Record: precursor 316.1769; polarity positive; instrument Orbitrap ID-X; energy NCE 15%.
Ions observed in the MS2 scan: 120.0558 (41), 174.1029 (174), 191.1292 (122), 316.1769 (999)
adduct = [M+H]+
formula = C16H21N5O2
smiles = CC(C)C(NC(=O)C1CCCC(=O)N1)c1nnc2ccccn12
